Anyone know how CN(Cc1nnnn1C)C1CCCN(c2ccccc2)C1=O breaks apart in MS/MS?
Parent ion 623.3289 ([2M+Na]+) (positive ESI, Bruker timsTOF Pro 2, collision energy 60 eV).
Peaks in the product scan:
s (over 30%): 146.0973, 189.1396, 196.0737, 197.0816, 217.1341, 239.1164, 266.1268, 323.1591. m (5 to 30%): 84.0811, 144.0823, 187.1230. w (up to 5%): 252.1148.
Collision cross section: 239.6
